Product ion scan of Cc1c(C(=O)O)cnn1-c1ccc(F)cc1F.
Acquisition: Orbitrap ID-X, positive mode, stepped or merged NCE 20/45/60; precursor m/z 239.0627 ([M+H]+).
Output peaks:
strong (>30%): 239.062 [C11H9F2N2O2+]
medium (5-30%): 127.035 153.038 154.046 195.073 [C10H9F2N2+]
weak (<5%): 56.049 140.031 141.026 148.056 155.041 168.062
